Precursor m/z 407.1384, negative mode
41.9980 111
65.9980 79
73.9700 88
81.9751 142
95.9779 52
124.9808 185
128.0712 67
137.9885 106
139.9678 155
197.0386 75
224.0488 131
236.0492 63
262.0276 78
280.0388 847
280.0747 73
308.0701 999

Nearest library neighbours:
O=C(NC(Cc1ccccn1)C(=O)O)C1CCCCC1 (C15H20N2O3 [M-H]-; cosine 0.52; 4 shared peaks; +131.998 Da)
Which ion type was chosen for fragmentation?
[M-H]-
What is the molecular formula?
C18H24N4O5S
Peak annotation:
280.0747 C12H14N3O3S-, 262.0276 C11H8N3O3S-, 236.0492 C10H10N3O2S-, 224.0488 C9H10N3O2S-, 128.0712 C6H10NO2-, 41.9980 CNO-
Predicted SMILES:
c1(=O)[nH]c2c(C(=O)N3CCC(C(=O)OCC)CC3)snc2c(=O)n1CCCC
Which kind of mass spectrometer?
Orbitrap ID-X
Collision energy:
60% (normalized)
